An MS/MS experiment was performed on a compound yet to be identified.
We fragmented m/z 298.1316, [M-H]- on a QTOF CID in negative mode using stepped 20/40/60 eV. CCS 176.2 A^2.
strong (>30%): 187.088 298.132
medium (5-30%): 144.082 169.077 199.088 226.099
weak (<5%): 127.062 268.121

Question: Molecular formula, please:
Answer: C15H17N5O2
Question: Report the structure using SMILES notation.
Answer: Cc1ccc2[nH]c(C(=O)NCc3nnc(CO)[nH]3)cc2c1C
